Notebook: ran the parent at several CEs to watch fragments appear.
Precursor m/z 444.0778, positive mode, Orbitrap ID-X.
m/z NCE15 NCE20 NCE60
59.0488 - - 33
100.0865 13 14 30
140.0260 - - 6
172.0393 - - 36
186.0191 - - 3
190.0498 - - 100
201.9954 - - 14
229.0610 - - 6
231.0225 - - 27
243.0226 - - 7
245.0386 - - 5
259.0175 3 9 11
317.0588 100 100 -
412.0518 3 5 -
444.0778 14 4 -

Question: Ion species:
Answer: [M+H]+
Question: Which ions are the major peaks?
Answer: 317.0588 C15H13N2O4S+, 259.0175 C12H7N2O3S+, 231.0225 C11H7N2O2S+, 201.9954 C10H4NO2S+, 59.0488 C3H7O+
Question: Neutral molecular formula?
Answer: C21H18ClN3O4S
Question: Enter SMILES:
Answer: COCCn1c(SCC(=O)Nc2ccccc2Cl)nc2c(oc3ccccc32)c1=O
